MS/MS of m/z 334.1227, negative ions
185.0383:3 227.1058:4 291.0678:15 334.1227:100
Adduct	[M-H]-
Candidate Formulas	C14H23F2N3S2 (-0.5 ppm), C16H21N3O3S (-1.2 ppm), C18H22ClNO3 (+3.4 ppm); 31 CHNOPSFCl formulas within 5 ppm
Formula	C16H21N3O3S
Fragments	291.0678 C13H13N3O3S-; 185.0383 C7H9N2O2S-
Smiles	CC(C)Oc1ccccc1NS(=O)(=O)c1ccnn1C1CCC1
Instrument	Orbitrap ID-X
Collision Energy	NCE 20
